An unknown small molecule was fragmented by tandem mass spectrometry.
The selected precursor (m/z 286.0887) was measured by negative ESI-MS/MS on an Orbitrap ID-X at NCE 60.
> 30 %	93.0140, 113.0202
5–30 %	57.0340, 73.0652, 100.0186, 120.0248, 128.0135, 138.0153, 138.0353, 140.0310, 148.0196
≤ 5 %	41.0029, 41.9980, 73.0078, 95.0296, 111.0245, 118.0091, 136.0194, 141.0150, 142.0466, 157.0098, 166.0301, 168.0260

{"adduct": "[M-H]-", "formula": "C13H15F2NO4", "smiles": "CC(C)(C)OC(=O)NC(C(=O)O)c1ccc(F)cc1F"}
